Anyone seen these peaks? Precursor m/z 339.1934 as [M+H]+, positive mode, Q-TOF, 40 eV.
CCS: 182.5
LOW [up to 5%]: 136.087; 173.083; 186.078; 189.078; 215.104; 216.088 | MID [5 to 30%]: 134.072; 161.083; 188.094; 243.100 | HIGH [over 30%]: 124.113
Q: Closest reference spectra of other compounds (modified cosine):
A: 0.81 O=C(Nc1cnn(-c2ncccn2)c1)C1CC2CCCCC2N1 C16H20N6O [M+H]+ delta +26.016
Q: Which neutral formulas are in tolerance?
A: C18H22N6O (+1.8 ppm), C15H28F2N2O2S (+6.4 ppm), C18H27FN2OS (+9.8 ppm); 36 CHNOPSFCl formulas within 10 ppm
Q: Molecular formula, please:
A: C18H22N6O
Q: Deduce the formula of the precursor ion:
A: C18H23N6O+
Q: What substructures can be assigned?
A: tertiary amine, pyrazole, pyrimidine
Q: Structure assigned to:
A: 5-(1-cyclopentylazetidin-2-yl)-3-{5,7-dimethylpyrazolo[1,5-a]pyrimidin-3-yl}-1,2,4-oxadiazole
Q: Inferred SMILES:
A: Cc1cc(C)n2ncc(-c3noc(C4CCN4C4CCCC4)n3)c2n1
